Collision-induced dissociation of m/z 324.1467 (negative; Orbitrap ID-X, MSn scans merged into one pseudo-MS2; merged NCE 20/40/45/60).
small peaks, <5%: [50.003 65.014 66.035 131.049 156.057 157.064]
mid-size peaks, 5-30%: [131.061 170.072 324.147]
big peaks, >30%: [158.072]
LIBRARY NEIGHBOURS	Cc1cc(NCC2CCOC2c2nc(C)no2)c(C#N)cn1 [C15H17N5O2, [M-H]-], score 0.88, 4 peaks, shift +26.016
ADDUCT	[M-H]-
FORMULA	C17H19N5O2
PRECURSOR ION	C17H18N5O2-
SMILES	CC(C)(C)c1cc(NC(=O)c2ccc3nc(C4CC4)cn3n2)on1
